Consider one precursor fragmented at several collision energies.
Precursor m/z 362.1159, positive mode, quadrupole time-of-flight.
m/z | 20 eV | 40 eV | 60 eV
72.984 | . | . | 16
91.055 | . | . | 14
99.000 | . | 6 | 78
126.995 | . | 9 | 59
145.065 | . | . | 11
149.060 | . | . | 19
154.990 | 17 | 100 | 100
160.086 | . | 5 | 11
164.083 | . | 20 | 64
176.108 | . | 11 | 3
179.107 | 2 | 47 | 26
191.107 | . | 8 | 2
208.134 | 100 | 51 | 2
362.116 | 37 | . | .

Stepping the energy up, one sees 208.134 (C12H18NO2+) lose its lead to 154.990 (C7H4ClO2+).
1. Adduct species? [M+H]+
2. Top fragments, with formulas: 208.134 C12H18NO2+, 179.107 C11H15O2+, 176.108 C11H14NO+, 154.990 C7H4ClO2+, 149.060 C9H9O2+, 145.065 C10H9O+, 126.995 C6H4ClO+, 99.000 C5H4Cl+
3. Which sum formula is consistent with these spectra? C19H20ClNO4
4. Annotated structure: COc1cc2c(cc1OC)CCN(C(=O)c1cc(Cl)ccc1O)CC2
5. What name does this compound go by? 4-chloro-2-(7,8-dimethoxy-2,3,4,5-tetrahydro-1H-3-benzazepine-3-carbonyl)phenol
